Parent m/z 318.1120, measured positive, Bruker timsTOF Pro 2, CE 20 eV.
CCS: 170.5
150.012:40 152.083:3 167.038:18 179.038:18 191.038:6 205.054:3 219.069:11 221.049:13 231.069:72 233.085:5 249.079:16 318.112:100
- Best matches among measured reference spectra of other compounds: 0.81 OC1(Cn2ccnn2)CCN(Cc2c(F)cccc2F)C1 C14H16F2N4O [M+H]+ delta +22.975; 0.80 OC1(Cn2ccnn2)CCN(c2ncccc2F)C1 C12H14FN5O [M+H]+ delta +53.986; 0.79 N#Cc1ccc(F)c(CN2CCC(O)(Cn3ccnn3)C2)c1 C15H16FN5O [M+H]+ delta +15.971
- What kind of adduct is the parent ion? [M+H]+
- Empirical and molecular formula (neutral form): C15H16ClN5O
- Main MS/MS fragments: 249.079 C13H14ClN2O+, 231.069 C13H12ClN2+, 179.038 C9H8ClN2+, 167.038 C8H8ClN2+, 150.012 C8H5ClN+
- how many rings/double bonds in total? 10
- Give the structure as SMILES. N#Cc1cc(Cl)ccc1CN1CCC(O)(Cn2ccnn2)C1
